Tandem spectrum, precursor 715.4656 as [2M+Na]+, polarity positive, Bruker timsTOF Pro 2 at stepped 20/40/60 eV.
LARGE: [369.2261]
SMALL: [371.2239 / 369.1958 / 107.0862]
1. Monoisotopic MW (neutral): 346.2369
2. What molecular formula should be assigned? C19H30N4O2
3. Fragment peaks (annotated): 369.2261 C19H30N4NaO2+
4. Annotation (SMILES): Cc1ccc(CCNC(=O)C2CCCN(C(=O)NCC(C)C)C2)cn1
